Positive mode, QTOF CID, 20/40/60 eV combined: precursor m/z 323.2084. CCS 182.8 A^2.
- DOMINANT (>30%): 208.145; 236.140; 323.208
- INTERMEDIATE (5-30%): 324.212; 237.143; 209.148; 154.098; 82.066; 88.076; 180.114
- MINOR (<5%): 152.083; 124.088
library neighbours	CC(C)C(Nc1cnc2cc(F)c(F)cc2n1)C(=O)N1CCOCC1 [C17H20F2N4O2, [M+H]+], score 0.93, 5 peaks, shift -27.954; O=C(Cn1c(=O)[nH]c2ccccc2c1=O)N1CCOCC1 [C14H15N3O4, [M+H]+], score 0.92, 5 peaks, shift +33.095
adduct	[M+H]+
candidate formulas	C16H26N4O3 (+2.0 ppm), C13H30N4O3S (-8.5 ppm), C11H24F2N8O (-9.3 ppm); 17 CHNOPSFCl formulas within 10 ppm
formula	C16H26N4O3
fragments	236.140 C12H18N3O2+; 208.145 C11H18N3O+; 180.114 C9H14N3O+; 154.098 C7H12N3O+; 152.083 C7H10N3O+; 124.088 C6H10N3+; 88.076 C4H10NO+; 82.066 C5H8N+
neutral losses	C4H9NO (morpholine) to 236.140
rdbe	6
smiles	CC(C)(C)c1nc(N2CCC(C(=O)N3CCOCC3)CC2)no1
name	4-[1-(5-tert-butyl-1,2,4-oxadiazol-3-yl)piperidine-4-carbonyl]morpholine
